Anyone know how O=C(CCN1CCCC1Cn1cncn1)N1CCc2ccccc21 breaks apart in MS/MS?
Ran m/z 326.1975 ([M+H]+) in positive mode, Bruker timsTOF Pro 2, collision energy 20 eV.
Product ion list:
m=326.1982;h=678 = C18H24N5O+, m=257.1652;h=643 = C16H21N2O+, m=174.0917;h=34 = C11H12NO+, m=165.1142;h=999 = C8H13N4+, m=96.0813;h=92 = C6H10N+
